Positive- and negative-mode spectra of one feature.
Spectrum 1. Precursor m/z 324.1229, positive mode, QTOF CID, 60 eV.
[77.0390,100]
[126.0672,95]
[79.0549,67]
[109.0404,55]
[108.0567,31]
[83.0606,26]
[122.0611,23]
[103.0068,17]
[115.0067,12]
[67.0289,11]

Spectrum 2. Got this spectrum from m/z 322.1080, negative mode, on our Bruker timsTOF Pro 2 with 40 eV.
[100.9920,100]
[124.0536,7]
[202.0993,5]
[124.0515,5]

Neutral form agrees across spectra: 323.1156 from 324.1229 as [M+H]+, 323.1153 from 322.1080 as [M-H]-.
1. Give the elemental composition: C14H18ClN5O2
2. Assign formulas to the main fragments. from the [M-H]- precursor, 202.0993 C11H12N3O-; 124.0515 C5H6N3O-; 100.9920 C3H2ClN2-
3. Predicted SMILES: Cc1cc(O)nc(NC2CC(Cn3cc(Cl)cn3)CC2O)n1
4. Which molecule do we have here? rac-2-{[(1R,2R)-4-[(4-chloro-1H-pyrazol-1-yl)methyl]-2-hydroxycyclopentyl]amino}-6-methylpyrimidin-4-ol
